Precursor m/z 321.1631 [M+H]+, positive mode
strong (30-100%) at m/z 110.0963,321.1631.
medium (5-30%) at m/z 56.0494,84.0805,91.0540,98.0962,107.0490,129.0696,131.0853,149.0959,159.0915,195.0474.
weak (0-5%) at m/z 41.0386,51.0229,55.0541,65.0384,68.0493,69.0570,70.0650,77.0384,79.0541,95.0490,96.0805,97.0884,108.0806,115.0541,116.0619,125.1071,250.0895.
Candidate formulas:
C17H24N2O2S (-0.1 ppm), C12H25ClN6S (+2.6 ppm), C12H19F3N6O (-4.4 ppm), C19H25ClO2 (+4.7 ppm), C10H21FN8OS (+4.7 ppm); 15 CHNOPSFCl formulas within 5 ppm
Write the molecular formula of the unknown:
C17H24N2O2S
For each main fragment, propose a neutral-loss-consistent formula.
110.0963 C7H12N+; 98.0962 C6H12N+; 91.0540 C7H7+
What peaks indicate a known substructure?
91.0540 = benzyl/tropylium, 70.0650 = pyrrolinium (proline/pyrrolidine immonium)
Which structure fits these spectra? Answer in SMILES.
C1CCCN1C1CN(S(=O)(=O)c2ccc3c(c2)CCCC3)C1
Instrument:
Orbitrap ID-X, MSn scans merged into one pseudo-MS2
Energy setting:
stepped or merged NCE 20/40/45/60
